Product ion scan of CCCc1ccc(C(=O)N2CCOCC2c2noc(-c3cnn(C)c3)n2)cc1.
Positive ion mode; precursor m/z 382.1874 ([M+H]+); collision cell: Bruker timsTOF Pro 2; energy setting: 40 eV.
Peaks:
+++, > 30 %	147.0808 [C10H11O+]
++, 5–30 %	91.0543 [C7H7+] 119.0856 [C9H11+]
CCS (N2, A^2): 198.6
